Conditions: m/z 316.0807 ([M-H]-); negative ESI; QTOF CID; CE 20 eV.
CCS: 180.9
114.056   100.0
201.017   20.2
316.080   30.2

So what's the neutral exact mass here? 317.0875. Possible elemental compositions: C14H14F3NO4 (+1.5 ppm), C9H18ClF2N5OS (-2.8 ppm), C17H13F2NO3 (+5.1 ppm); 61 CHNOPSFCl formulas within 10 ppm. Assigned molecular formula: C14H14F3NO4. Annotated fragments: 201.017 C9H4F3O2-; 114.056 C5H8NO2-. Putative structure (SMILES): O=C(O)C1CCN(C(=O)Cc2ccc(OC(F)(F)F)cc2)C1. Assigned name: 1-{2-[4-(trifluoromethoxy)phenyl]acetyl}pyrrolidine-3-carboxylic acid.
